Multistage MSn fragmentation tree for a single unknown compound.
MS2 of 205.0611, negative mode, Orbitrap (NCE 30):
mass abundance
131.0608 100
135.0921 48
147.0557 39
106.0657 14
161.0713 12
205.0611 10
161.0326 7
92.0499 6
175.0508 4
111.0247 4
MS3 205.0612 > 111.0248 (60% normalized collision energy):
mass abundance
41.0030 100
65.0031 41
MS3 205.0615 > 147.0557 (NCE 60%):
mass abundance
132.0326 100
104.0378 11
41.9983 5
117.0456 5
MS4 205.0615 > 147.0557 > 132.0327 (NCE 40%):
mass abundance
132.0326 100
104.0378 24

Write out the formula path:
C10H9N2O3- -(C2H2O2)-> C8H7N2O- -(CH3)-> C7H4N2O-
Selected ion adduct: [M-H]-. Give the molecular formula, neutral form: C10H10N2O3. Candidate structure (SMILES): Cn1c(=O)n(CC(=O)O)c2ccccc21.
